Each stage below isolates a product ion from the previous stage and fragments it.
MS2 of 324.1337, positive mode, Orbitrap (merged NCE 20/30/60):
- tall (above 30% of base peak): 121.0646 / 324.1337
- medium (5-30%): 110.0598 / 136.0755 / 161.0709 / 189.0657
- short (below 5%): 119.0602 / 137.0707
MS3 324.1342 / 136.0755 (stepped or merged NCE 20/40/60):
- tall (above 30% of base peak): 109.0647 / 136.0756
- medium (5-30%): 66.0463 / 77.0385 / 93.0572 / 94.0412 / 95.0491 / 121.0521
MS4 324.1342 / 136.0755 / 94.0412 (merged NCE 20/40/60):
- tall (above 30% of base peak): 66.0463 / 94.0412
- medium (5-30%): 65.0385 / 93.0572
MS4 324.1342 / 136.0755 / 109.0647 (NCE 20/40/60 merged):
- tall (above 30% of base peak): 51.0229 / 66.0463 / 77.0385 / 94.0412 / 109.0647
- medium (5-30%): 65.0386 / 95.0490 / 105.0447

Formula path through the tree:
C18H18N3O3+, minus C10H8N2O2 gives C8H10NO+, minus C2H4N gives C6H6O+
C18H18N3O3+, minus C10H8N2O2 gives C8H10NO+, minus CHN gives C7H9O+
{"adduct": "[M+H]+", "formula": "C18H17N3O3", "smiles": "COc1ccc(CNC(=O)c2cnc3ccc(C)cn3c2=O)cc1"}
